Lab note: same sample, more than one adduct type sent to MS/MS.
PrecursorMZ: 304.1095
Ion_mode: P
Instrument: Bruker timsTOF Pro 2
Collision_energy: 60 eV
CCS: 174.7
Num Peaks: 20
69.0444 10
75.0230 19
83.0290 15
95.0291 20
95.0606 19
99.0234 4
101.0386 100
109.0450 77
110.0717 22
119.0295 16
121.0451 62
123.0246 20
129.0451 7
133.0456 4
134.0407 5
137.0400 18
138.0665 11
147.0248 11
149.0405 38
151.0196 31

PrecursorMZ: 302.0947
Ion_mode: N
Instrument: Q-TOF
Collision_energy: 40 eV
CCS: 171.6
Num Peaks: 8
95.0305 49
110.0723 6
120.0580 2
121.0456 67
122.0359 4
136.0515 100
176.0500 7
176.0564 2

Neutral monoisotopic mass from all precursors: 303.1022 from 304.1095 as [M+H]+; 303.1020 from 302.0947 as [M-H]-.
FORMULA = C15H14FN3O3
FRAGMENTS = from the [M+H]+ precursor, 151.0196 C8H4FO2+, 149.0405 C9H6FO+, 121.0451 C8H6F+, 109.0450 C7H6F+, 101.0386 C8H5+
SMILES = Cc1n[nH]c(C)c1NC(=O)C1Cc2ccc(F)cc2C(=O)O1
